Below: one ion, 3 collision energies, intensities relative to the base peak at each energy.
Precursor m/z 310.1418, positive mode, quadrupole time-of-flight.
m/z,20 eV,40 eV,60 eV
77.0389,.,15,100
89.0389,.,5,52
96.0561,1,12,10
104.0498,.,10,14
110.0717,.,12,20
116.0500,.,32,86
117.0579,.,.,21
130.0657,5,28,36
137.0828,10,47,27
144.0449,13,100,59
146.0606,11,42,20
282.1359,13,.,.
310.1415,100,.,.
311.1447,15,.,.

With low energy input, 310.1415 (C15H16N7O+) is the prominent product ion; with high energy input, 77.0389 (C6H5+) is.
adduct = [M+H]+
formula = C15H15N7O
smiles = Cc1nnc2n1CCN(C(=O)c1cn(-c3ccccc3)nn1)C2
